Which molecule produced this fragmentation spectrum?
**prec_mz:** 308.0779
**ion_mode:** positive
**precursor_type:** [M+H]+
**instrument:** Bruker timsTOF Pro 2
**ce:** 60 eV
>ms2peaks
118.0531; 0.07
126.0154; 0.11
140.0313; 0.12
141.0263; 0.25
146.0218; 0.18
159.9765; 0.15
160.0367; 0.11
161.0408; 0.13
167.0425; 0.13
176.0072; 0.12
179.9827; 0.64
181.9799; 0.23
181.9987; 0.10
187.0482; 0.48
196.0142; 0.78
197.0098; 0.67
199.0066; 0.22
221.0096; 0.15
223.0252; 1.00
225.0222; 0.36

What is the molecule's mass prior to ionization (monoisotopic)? 307.0699. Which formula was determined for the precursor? C12H14ClF3N3O+. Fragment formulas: 223.0252 C8H7ClF3N2+, 221.0096 C8H5ClF3N2+, 197.0098 C6H5ClF3N2+, 187.0482 C8H6F3N2+, 179.9827 C6H2ClF3N+, 159.9765 C6HClF2N+, 146.0218 C6H3F3N+, 141.0263 C6H3F2N2+. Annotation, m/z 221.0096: C8H5ClF3N2+. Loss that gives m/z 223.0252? C4H7NO. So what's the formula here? C12H13ClF3N3O. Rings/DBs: 6. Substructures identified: amide, aniline nitrogen, pyridine, piperazine, trifluoromethyl, aryl chloride. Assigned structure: C1CN(C(C)=O)CCN1c1ncc(C(F)(F)F)cc1Cl. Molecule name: 1-{4-[3-chloro-5-(trifluoromethyl)pyridin-2-yl]piperazin-1-yl}ethan-1-one.
